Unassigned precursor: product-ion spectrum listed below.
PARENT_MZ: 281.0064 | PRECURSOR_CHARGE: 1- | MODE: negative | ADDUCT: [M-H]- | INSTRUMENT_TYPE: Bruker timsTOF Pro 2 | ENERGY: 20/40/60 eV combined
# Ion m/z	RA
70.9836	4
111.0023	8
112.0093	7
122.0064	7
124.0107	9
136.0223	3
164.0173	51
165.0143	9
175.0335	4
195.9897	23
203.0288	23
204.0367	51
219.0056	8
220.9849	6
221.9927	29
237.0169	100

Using [M-H]-, the arithmetic 281.0064 + 1.0073 gives 282.0137 Da for M.
Within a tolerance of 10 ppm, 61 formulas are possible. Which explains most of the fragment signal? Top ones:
C6H13F2O6PS -0.6 ppm, 72%
C7H13ClF2O5S -1.2 ppm, 72%
C11H10N2O3S2 +1.4 ppm, 94%
C7H6F3N4O3P +2.5 ppm, 81%
C8H11FN2O4S2 -2.7 ppm, 85%
Most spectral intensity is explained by C11H10N2O3S2; it sits at +1.4 ppm with RDBE 8.
Identify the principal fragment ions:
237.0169 C10H9N2OS2-, loss of carbon dioxide (CO2)
221.9927 C9H6N2OS2-, loss of C2H3O2
220.9849 C9H5N2OS2-, loss of C2H4O2
219.0056 C10H7N2S2-, loss of CH2O3
136.0223 C7H6NS-, loss of C4H3NO3S
124.0107 C5H4N2S-, loss of C6H5O3S
122.0064 C6H4NS-, loss of C5H5NO3S
111.0023 C4H3N2S-, loss of C7H6O3S
Confirmed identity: 2-{[(4-methylthiophen-3-yl)formamido]methyl}-1,3-thiazole-4-carboxylic acid, C11H10N2O3S2, Cc1cscc1C(=O)NCc1nc(C(=O)O)cs1
